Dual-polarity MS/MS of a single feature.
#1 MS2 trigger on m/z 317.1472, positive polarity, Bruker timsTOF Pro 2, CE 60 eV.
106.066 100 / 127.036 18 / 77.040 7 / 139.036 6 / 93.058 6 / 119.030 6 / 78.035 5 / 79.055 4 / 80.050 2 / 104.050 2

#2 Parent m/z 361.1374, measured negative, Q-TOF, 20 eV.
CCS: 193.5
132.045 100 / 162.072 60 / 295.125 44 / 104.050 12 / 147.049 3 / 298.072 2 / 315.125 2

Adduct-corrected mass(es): 316.1399 from 317.1472 as [M+H]+; 316.1392 from 361.1374 as [M+HCOO]-.
1. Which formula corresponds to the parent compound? C18H18F2N2O
2. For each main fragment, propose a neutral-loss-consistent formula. from the [M+H]+ precursor, 139.036 C8H5F2+, 127.036 C7H5F2+
3. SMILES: C1(CNC(=O)CCc2ccncc2)(c2ccc(F)cc2F)CC1
4. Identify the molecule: N-{[1-(2,4-difluorophenyl)cyclopropyl]methyl}-3-(pyridin-4-yl)propanamide
